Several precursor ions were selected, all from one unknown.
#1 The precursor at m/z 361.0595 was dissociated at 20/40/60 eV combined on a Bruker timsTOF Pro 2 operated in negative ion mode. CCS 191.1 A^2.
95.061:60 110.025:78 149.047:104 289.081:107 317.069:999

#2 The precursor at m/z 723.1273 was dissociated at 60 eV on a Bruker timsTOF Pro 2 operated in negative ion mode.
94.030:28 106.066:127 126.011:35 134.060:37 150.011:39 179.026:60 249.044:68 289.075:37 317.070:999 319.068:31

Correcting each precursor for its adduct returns 362.0668 from 361.0595 as [M-H]-; 362.0673 from 723.1273 as [2M-H]-.
Formula	C17H15ClN2O5
Fragments	from the [2M-H]- precursor, 317.070 C16H14ClN2O3-; 249.044 C12H10ClN2O2-; 179.026 C10H8ClO-; 150.011 C8H5ClN-; 106.066 C7H8N-
Smiles	O=C(O)c1ccc(C(=O)NC2CCCN(c3ccccc3Cl)C2=O)o1
Name	5-{[1-(2-chlorophenyl)-2-oxopiperidin-3-yl]carbamoyl}furan-2-carboxylic acid
